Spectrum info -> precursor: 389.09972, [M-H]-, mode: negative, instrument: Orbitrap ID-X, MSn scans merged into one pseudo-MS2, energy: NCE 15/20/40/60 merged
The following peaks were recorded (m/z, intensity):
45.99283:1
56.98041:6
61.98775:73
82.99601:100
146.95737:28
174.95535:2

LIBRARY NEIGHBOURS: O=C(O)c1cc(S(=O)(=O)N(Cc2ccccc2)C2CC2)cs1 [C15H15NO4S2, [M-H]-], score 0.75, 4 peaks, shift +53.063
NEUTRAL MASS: 390.1072
CANDIDATE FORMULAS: C11H24ClN4O7P (-0.3 ppm), C19H22N2O3S2 (-0.5 ppm), C17H24FO5PS (+1.0 ppm), C21H17F3O4 (-2.3 ppm), C14H23ClF3N2O3P (-4.3 ppm); 82 CHNOPSFCl formulas within 5 ppm
FORMULA: C19H22N2O3S2
GROUPS: amide; aniline nitrogen; sulfonamide; benzene ring; thiophene
SMILES: O=C(Nc1ccc2c(c1)CCCN2S(=O)(=O)c1cccs1)C1CCCC1
